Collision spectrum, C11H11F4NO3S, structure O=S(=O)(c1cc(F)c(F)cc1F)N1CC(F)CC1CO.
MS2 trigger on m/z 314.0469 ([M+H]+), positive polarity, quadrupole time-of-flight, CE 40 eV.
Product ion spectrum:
mz <- c(68.050, 80.050, 81.014, 88.056, 119.011, 131.011, 147.006, 159.017, 194.973)
intensity <- c(7, 9, 5, 5, 24, 93, 100, 15, 59)
